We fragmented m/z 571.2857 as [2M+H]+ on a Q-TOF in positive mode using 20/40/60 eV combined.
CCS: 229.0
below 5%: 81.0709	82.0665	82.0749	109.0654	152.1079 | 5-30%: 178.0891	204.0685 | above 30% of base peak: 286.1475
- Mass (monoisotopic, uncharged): 285.1399
- Elemental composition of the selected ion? C28H47N2O6S2+
- Write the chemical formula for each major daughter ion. 286.1475 C14H24NO3S+; 204.0685 C8H14NO3S+; 178.0891 C7H16NO2S+
- Ion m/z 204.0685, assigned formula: C8H14NO3S+
- Anyone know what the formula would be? C14H23NO3S
- How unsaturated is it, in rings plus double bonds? 4
- What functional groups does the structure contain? amide; sulfone; piperidine
- Molecular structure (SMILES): CS(=O)(=O)CC1CCN(C(=O)C2CC2C2CC2)CC1
